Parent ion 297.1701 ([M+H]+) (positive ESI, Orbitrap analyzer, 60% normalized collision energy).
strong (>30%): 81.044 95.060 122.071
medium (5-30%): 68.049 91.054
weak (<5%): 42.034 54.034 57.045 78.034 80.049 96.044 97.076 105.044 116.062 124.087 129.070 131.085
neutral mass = 296.1637
precursor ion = C17H21N4O+
fragments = 131.085 C10H11+; 129.070 C10H9+; 122.071 C6H8N3+; 95.060 C5H7N2+; 91.054 C7H7+; 68.049 C4H6N+; 54.034 C3H4N+
diagnostic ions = 91.054 = benzyl/tropylium
formula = C17H20N4O
rdbe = 10
groups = amide, aniline nitrogen, benzene ring, pyrrolidine, pyrimidine
smiles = CNc1nc(C)cc(C(=O)N2CCC(c3ccccc3)C2)n1
